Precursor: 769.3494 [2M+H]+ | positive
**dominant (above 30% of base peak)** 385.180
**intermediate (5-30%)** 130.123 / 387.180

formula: C18H28N2O5S
precursor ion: C36H57N4O10S2+
rdbe: 6
smiles: COCCS(=O)(=O)c1ccc(CNC(=O)N2CCC(C)OC(C)C2)cc1
name: rac-(2R,7S)-N-{[4-(2-methoxyethanesulfonyl)phenyl]methyl}-2,7-dimethyl-1,4-oxazepane-4-carboxamide
instrument: Bruker timsTOF Pro 2
collision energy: 20 eV
ccs: 268.8
